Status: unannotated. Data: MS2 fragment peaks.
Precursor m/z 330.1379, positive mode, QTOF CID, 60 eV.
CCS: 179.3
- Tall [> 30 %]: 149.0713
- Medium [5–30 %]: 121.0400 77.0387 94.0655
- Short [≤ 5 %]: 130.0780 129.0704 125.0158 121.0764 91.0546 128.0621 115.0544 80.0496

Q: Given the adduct [M+H]+, what is the neutral mass? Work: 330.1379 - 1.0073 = 329.1306 Da.
Of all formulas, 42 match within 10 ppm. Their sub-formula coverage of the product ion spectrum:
C13H17F2N5O3 +2.1 ppm, 100%
C18H20ClN3O +3.4 ppm, 100%
C17H20N3O2P +4.0 ppm, 100%
C16H16FN5O2 +5.5 ppm, 100%
C11H17ClFN9 +8.1 ppm, 100%
Candidates C18H20ClN3O and C13H17F2N5O3 explain the spectrum equally; C18H20ClN3O is correct (+3.4 ppm, RDBE 10).
Consistent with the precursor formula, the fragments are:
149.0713 C8H9N2O+, loss of C10H12ClN
130.0780 C10H10+, loss of C8H11ClN3O
129.0704 C10H9+, loss of C8H12ClN3O
121.0400 C6H5N2O+, loss of C12H16ClN
77.0387 C6H5+, loss of C12H16ClN3O; phenyl
ID: O=C(c1[nH]nc2c1CCCC2)N1CCCC1c1cccc(Cl)c1  FORMULA: C18H20ClN3O
